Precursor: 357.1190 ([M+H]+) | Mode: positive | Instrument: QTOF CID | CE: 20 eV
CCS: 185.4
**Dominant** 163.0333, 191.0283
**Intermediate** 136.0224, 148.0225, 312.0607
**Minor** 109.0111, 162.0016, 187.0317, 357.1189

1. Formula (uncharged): C18H17FN4OS
2. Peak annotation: 312.0607 C16H11FN3OS+
3. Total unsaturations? 12
4. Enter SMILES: CN(C)C(CNc1oc(-c2ccccc2F)nc1C#N)c1cccs1
